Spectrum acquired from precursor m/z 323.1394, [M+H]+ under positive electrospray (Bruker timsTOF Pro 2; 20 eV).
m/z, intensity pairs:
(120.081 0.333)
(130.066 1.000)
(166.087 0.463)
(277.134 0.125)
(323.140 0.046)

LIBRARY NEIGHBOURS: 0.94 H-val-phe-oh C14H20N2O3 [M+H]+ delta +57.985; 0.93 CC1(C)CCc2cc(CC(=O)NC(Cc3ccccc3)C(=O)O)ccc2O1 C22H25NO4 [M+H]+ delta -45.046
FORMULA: C19H18N2O3
PRECURSOR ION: C19H19N2O3+
DIAGNOSTIC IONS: 130.066 = indolylmethyl (quinolinium); 120.081 = phenylalanine immonium
CLASS: Carboxylic acids and derivatives
GROUPS: carboxylic acid; amide; benzene ring; indole
SMILES: O=C(Cc1c[nH]c2ccccc12)NC(Cc1ccccc1)C(=O)O
NAME: indole-3-acetyl-phenylalanine
